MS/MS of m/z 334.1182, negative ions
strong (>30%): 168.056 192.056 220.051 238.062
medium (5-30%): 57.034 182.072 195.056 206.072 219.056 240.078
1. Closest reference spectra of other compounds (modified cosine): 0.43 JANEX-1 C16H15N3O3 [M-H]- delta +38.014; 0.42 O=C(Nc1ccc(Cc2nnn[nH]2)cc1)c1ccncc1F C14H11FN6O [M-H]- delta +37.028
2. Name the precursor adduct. [M-H]-
3. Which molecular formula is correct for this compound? C19H17N3O3
4. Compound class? Diazanaphthalenes / Benzodiazines
5. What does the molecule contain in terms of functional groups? alcohol; benzene ring; furan; pyrimidine
6. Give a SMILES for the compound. Cc1ccc(CNc2ncnc3ccc(-c4ccc(CO)o4)cc23)o1
7. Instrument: Orbitrap ID-X
8. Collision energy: 60% (normalized)
